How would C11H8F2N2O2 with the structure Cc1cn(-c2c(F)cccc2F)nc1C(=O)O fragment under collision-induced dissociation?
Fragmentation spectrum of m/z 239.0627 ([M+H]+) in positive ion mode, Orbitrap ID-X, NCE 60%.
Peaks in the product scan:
239.063 12
176.031 3
173.051 22
171.055 6
166.046 11
164.050 3
164.030 4
153.044 7
146.040 7
141.026 5
140.030 100
139.035 4
138.035 7
126.034 3
120.024 4
110.040 3
100.018 4
54.034 52
